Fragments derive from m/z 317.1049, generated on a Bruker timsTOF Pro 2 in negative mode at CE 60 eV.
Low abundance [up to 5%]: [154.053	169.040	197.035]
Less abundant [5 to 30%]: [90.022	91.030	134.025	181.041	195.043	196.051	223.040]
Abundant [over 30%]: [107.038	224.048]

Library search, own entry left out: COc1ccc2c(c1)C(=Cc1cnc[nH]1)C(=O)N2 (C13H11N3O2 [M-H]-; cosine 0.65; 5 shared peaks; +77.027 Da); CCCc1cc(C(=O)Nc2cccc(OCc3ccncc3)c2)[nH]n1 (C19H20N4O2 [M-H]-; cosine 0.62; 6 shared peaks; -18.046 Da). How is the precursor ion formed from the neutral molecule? [M-H]-. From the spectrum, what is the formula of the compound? C18H14N4O2. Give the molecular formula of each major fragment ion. 224.048 C12H6N3O2-, 196.051 C11H6N3O-, 181.041 C11H5N2O-, 169.040 C10H5N2O-, 154.053 C10H6N2-, 134.025 C7H4NO2-, 91.030 C5H3N2-, 90.022 C5H2N2-. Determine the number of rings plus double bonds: 14. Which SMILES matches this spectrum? N#Cc1c[nH]c(C(=O)Nc2cccc(OCc3ccncc3)c2)c1.
